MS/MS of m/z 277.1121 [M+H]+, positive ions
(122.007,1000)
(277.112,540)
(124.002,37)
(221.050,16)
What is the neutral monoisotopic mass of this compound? 276.1045
Possible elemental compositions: C13H16N4OS (+1.2 ppm), C10H17FN4O2S (-2.9 ppm), C10H14F2N4O3 (+5.2 ppm), C7H19Cl2FN6 (+5.8 ppm); 24 CHNOPSFCl formulas within 10 ppm
State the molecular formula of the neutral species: C13H16N4OS
Precursor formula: C13H17N4OS+
How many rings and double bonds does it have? 8
Anyone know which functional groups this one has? nitrile; thiophene
SMILES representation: o1c(CC(C)(C)C)nnc1NCc1cc(C#N)cs1
Which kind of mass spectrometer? Bruker timsTOF Pro 2
Which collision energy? 20 eV
CCS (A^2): 172.1
